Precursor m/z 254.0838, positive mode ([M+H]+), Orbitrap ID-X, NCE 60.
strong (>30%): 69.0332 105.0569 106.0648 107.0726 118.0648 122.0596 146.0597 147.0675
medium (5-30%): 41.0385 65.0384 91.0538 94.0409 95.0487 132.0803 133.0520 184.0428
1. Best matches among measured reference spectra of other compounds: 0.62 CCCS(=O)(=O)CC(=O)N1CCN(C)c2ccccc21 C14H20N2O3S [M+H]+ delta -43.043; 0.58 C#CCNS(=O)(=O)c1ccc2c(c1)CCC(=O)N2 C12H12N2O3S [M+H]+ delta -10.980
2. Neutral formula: C12H15NO3S
3. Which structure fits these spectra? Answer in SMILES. CN(C(=O)C1CC1)c1ccc(S(C)(=O)=O)cc1
